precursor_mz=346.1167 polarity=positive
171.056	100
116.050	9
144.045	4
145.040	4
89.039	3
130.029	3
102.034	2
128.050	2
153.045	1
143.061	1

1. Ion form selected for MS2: [M+H]+
2. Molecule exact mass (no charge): 345.1089
3. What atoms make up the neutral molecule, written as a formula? C18H14F3N3O
4. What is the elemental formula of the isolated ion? C18H15F3N3O+
5. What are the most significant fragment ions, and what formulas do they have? 171.056 C10H7N2O+; 116.050 C8H6N+; 89.039 C7H5+
6. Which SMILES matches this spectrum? O=C(NCc1cccc(C(F)(F)F)c1)c1ccccc1-n1cccn1
7. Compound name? 2-(1H-pyrazol-1-yl)-N-{[3-(trifluoromethyl)phenyl]methyl}benzamide
8. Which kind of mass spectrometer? Bruker timsTOF Pro 2
9. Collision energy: stepped 20/40/60 eV
10. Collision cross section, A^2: 173.8
